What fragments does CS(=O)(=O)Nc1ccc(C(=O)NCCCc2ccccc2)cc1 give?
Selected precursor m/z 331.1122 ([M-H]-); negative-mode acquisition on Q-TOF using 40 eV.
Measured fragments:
253.135,100 252.127,52 92.051,48 251.119,19 331.113,15 161.072,5 76.970,4 170.029,3 169.021,2
